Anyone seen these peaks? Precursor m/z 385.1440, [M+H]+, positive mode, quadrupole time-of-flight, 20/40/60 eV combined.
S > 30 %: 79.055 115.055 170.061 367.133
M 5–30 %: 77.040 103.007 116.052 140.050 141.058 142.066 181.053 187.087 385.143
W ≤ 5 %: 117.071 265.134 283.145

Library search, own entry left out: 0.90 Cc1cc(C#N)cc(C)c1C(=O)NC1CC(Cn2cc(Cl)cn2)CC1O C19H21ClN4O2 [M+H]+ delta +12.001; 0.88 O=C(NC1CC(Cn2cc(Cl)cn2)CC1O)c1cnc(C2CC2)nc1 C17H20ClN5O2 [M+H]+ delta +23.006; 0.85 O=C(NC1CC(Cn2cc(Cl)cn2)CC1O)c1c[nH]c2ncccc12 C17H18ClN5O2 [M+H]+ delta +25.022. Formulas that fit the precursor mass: C20H21ClN4O2 (+3.7 ppm), C17H22ClF5N2 (-6.4 ppm), C16H30Cl2N2O2S (-9.8 ppm); 128 CHNOPSFCl formulas within 10 ppm. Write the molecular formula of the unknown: C20H21ClN4O2. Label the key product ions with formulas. 367.133 C20H20ClN4O+, 181.053 C9H10ClN2+, 170.061 C11H8NO+, 115.055 C9H7+, 79.055 C6H7+. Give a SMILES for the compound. N#CC1(c2ccc(C(=O)NC3CC(Cn4cc(Cl)cn4)CC3O)cc2)CC1. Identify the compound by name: rac-N-[(1R,2R)-4-[(4-chloro-1H-pyrazol-1-yl)methyl]-2-hydroxycyclopentyl]-4-(1-cyanocyclopropyl)benzamide.
